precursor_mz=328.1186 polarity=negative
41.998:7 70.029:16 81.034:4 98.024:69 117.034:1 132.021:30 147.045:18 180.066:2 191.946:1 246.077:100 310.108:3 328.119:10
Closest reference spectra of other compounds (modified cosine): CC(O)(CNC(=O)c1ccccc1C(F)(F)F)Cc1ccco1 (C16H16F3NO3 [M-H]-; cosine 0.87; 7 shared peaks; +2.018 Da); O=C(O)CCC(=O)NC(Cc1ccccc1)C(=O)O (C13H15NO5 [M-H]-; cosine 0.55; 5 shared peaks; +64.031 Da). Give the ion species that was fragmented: [M-H]-. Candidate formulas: C18H19NO5 (-1.4 ppm), C12H28NO3PS2 (+3.2 ppm), C13H22F3NO3S (-4.2 ppm), C15H20FNO6 (-4.8 ppm); 25 CHNOPSFCl formulas within 5 ppm. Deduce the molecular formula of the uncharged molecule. C18H19NO5. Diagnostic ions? 41.998 = cyanate. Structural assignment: COc1cccc2cc(C(=O)NCC(C)(O)Cc3ccco3)oc12. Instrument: Orbitrap ID-X. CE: merged NCE 20/30/60.
